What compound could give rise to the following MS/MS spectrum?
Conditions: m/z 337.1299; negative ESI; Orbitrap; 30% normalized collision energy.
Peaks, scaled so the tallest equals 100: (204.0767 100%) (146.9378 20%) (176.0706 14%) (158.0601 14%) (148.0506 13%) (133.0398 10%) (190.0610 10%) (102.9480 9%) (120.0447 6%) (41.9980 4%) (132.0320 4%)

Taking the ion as [M-H]-, the neutral mass is 337.1299 + 1.0073 = 338.1372 Da.
Only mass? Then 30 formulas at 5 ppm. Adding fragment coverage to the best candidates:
C13H19ClN8O +0.4 ppm, 86%
C12H19N8O2P +0.9 ppm, 86%
C18H18N4O3 -2.1 ppm, 86%
C9H20FN8O3P -2.4 ppm, 86%
C11H15FN10O2 +2.5 ppm, 86%
Parsimony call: C18H18N4O3 (-2.1 ppm, RDBE 12) beats C13H19ClN8O, which covers the fragments equally but needs more heteroatom kinds.
Major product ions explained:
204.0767 C10H10N3O2-, loss of C8H7NO
190.0610 C9H8N3O2-, loss of C9H9NO
148.0506 C7H6N3O-, loss of C11H11NO2
133.0398 C7H5N2O-, loss of C11H12N2O2
120.0447 C7H6NO-, loss of C11H11N3O2
Here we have 2-[5-(5-ETHYL-1,3,4-OXADIAZOL-2-YL)-2-OXO-1,2-DIHYDROPYRIDIN-1-YL]-N-(4-METHYLPHENYL)ACETAMIDE, C18H18N4O3, whose SMILES is CCc1nnc(-c2ccc(=O)n(CC(=O)Nc3ccc(C)cc3)c2)o1.
